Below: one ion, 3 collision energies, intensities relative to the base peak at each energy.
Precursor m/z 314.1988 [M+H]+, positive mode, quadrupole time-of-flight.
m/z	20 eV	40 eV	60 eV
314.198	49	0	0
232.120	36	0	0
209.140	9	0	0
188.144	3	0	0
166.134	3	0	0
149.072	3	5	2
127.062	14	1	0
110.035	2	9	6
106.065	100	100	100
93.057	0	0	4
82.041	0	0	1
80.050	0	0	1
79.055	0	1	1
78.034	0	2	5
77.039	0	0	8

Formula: C17H23N5O
Smiles: O=C(NCCc1ccncc1)Nc1ccnn1C1CCCCC1
